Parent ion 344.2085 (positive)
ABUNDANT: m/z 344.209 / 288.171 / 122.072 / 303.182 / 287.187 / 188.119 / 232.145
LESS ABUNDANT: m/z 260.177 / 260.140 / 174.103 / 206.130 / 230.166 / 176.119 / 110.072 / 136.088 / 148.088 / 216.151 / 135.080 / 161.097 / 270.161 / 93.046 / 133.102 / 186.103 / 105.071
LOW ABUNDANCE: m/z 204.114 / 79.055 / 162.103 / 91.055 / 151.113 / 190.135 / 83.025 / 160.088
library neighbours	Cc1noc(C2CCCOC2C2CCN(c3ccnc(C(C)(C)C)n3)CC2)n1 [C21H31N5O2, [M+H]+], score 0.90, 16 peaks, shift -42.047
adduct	[M+H]+
candidate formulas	C18H25N5O2 (+1.2 ppm), C13H26ClN9 (+3.7 ppm), C16H24F3N5 (+8.3 ppm), C15H29N5O2S (-8.7 ppm); 28 CHNOPSFCl formulas within 10 ppm
formula	C18H25N5O2
precursor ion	C18H26N5O2+
fragments	260.177 C15H22N3O+; 232.145 C13H18N3O+; 230.166 C14H20N3+; 206.130 C11H16N3O+; 188.119 C11H14N3+; 176.119 C10H14N3+; 174.103 C10H12N3+; 122.072 C6H8N3+
smiles	Cc1nccc(N2CCC(C3OCCCC3c3nc(C)no3)CC2)n1
instrument	Bruker timsTOF Pro 2
collision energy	40 eV
ccs	187.5
